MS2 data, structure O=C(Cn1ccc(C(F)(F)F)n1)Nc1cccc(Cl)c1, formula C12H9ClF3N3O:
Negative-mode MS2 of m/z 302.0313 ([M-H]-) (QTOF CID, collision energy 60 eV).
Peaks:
major (30-100%): 82.010 / 129.027 [C5H3F2N2-] / 135.018 [C4H2F3N2-] | moderate (5-30%): 68.996 [CF3-] / 87.005 / 89.015 [C5HN2-] / 99.005 / 109.021 [C5H2FN2-] | minor (0-5%): 79.030 [C4H3N2-]
CCS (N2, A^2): 163.1
